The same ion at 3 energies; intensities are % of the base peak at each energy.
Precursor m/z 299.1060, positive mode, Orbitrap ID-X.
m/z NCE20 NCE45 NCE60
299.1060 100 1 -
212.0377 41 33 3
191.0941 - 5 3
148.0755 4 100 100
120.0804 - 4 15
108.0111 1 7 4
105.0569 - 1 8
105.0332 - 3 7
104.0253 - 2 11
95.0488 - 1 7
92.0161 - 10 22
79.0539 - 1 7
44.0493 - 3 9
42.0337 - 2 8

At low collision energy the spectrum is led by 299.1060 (C13H19N2O4S+); at high energy, 148.0755 (C9H10NO+) takes over.
{"adduct": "[M+H]+", "formula": "C13H18N2O4S", "smiles": "CN(C)S(=O)(=O)c1ccc(C(=O)N2CC(CO)C2)cc1"}
